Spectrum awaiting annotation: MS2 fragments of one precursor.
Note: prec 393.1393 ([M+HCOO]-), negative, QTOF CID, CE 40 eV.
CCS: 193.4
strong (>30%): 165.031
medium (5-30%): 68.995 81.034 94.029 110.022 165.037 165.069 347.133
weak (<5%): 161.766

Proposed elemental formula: C14H19F3N4O3
Identify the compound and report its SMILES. C(C)(N1CCN(C(=O)NCc2ccc(C(N)=O)o2)CC1)C(F)(F)F
